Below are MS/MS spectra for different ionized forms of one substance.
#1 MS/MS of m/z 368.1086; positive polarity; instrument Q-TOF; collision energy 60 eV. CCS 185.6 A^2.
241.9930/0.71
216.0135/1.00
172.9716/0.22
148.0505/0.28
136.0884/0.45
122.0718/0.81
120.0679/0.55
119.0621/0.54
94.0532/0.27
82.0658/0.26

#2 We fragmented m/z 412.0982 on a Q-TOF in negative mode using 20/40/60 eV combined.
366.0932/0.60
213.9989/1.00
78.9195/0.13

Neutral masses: 367.1013 from 368.1086 as [M+H]+; 367.1000 from 412.0982 as [M+HCOO]-.
{"formula": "C15H22BrN5O", "fragments": "from the [M+HCOO]- precursor, 366.0932 C15H21BrN5O-, 213.9989 C7H9BrN3-, 78.9195 Br-", "smiles": "CN(C)c1cc(NC(=O)NC2CC3CCC(C2)N3)ncc1Br", "name": "3-{8-azabicyclo[3.2.1]octan-3-yl}-1-[5-bromo-4-(dimethylamino)pyridin-2-yl]urea"}
